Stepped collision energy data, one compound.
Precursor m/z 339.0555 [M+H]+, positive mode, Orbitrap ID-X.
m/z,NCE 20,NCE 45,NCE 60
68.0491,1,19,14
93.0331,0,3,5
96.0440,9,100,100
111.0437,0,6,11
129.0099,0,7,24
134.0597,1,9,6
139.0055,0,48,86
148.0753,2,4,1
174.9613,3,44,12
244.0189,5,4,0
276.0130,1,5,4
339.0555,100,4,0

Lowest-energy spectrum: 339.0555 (C15H16ClN2O3S+) on top. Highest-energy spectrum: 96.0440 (C5H6NO+) on top.
FRAGMENTS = 174.9613 C6H4ClO2S+; 96.0440 C5H6NO+; 68.0491 C4H6N+
FORMULA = C15H15ClN2O3S
SMILES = O=S(=O)(c1ccccc1Cl)N1CC(COc2cccnc2)C1
